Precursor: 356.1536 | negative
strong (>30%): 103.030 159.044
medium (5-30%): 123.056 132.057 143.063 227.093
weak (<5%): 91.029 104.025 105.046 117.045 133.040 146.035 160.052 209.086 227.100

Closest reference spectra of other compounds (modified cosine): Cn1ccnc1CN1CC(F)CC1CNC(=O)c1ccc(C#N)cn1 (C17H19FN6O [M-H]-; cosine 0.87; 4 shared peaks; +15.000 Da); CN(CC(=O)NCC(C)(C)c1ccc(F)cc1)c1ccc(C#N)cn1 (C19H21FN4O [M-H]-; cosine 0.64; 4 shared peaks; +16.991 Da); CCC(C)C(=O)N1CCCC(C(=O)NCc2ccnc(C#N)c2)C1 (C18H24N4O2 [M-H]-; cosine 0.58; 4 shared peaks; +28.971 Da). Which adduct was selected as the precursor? [M-H]-. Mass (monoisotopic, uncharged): 357.1601. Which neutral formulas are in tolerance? C17H27NO5S (-0.3 ppm), C18H20FN5O2 (+2.2 ppm), C20H23NO5 (+9.1 ppm); 53 CHNOPSFCl formulas within 10 ppm. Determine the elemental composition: C18H20FN5O2. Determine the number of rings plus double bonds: 11. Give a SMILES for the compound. Cc1noc(C)c1CN1CC(F)CC1CNC(=O)c1ccc(C#N)cn1. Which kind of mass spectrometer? Bruker timsTOF Pro 2. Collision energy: 40 eV. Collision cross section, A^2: 197.5.
